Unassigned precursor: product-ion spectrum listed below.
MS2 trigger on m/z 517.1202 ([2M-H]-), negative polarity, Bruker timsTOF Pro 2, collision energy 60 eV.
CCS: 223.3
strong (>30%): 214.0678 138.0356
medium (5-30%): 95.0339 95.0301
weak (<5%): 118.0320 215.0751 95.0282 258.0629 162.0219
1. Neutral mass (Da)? 259.0645
2. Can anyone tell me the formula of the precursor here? C28H19F2N2O6-
3. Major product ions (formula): 214.0678 C13H9FNO-; 138.0356 C7H5FNO-; 95.0301 C6H4F-
4. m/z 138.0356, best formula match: C7H5FNO-
5. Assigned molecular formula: C14H10FNO3
6. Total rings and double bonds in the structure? 10
7. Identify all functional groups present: carboxylic acid, amide, benzene ring, aryl fluoride
8. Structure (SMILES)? O=C(O)c1cccc(NC(=O)c2ccc(F)cc2)c1
9. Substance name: 3-(4-fluorobenzamido)benzoic acid
